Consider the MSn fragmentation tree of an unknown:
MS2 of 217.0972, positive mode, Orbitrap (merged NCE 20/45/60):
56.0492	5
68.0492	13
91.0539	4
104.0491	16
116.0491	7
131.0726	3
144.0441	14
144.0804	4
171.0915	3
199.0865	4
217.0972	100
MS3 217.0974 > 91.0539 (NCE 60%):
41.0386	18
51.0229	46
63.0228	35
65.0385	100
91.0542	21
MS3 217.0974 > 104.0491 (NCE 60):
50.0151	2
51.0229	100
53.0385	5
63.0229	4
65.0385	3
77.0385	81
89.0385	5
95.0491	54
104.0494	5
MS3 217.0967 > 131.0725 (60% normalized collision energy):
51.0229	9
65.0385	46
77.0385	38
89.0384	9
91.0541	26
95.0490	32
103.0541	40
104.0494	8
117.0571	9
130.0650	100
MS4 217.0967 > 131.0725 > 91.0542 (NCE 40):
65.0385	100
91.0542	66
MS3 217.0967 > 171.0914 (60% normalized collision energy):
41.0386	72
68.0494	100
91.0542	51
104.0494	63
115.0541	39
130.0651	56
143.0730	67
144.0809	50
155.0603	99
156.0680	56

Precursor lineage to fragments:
C12H13N2O2+ -(CH2O2)-> C11H11N2+
adduct	[M+H]+
formula	C12H12N2O2
smiles	c1cccc(-c2nc(C(=O)O)c(CC)[nH]2)c1
name	5-ethyl-2-phenyl-1H-imidazole-4-carboxylic acid
